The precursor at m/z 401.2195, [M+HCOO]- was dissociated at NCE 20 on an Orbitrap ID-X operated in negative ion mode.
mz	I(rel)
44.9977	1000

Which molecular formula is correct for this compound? C20H28N4O2
Formula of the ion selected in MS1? C21H29N4O4-
Index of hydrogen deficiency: 9
SMILES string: Cc1ccc2nc(CNC(=O)NC3CCC4(CCOCC4)CC3)cn2c1
